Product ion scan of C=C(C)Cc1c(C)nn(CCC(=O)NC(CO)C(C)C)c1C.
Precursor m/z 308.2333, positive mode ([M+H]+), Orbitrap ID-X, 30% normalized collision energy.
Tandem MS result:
- s (above 30% of base peak): 140.1065 [C8H14NO+]	151.1225 [C9H15N2+]	158.1170 [C8H16NO2+]	205.1330 [C12H17N2O+]
